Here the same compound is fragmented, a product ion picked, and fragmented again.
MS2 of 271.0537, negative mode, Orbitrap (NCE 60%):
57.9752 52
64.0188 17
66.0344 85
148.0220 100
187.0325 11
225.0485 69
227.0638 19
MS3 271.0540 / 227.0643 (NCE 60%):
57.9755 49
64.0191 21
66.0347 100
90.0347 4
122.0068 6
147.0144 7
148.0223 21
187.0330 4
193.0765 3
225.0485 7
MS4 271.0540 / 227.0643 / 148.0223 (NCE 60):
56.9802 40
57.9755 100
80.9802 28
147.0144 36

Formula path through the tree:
C14H11N2O2S-, minus CO2 gives C13H11N2S-, minus C5H5N gives C8H6NS-
Fragmented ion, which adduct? [M-H]-
What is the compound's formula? C14H12N2O2S
Report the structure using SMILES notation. n1(-c2c(C(=O)O)sc3nc(C)cc(C)c23)cccc1
Which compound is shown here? 4,6-dimethyl-3-(1H-pyrrol-1-yl)thieno[2,3-b]pyridine-2-carboxylic acid
